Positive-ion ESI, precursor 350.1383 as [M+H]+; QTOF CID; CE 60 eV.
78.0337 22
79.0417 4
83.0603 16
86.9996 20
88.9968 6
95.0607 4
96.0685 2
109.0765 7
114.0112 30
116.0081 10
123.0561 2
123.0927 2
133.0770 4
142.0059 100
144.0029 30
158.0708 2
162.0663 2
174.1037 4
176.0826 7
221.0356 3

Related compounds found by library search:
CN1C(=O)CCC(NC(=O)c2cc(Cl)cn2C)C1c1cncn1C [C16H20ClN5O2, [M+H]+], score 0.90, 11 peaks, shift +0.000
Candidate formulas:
C11H23ClF3N5S (-1.3 ppm), C16H20ClN5O2 (+1.3 ppm), C15H28NO2PS2 (+3.2 ppm), C13H23F4NO3S (-7.0 ppm); 69 CHNOPSFCl formulas within 10 ppm
Molecular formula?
C16H20ClN5O2
Lost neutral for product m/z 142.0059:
C10H16N4O
Translate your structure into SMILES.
C1(=O)CCC(NC(=O)c2cc(Cl)cn2C)C(c2nccn2C)N1C
